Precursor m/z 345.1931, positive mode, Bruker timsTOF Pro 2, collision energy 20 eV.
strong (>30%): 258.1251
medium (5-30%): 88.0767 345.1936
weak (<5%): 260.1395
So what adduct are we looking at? [M+H]+
Candidate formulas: C18H24N4O3 (+2.9 ppm), C11H29FN6OS2 (+8.7 ppm), C12H29ClN4O5 (+9.2 ppm), C11H29N4O6P (+9.7 ppm); 42 CHNOPSFCl formulas within 10 ppm
From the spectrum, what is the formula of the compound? C18H24N4O3
Which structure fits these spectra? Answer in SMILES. C1COCCN1Cc1c[nH]c(=O)c(-c2noc(C3CCCCC3)n2)c1
